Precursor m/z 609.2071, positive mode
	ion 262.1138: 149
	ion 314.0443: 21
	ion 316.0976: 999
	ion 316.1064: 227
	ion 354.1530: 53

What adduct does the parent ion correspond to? [2M+Na]+. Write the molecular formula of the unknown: C15H19NO3S. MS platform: Bruker timsTOF Pro 2. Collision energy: 40 eV. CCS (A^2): 246.2.
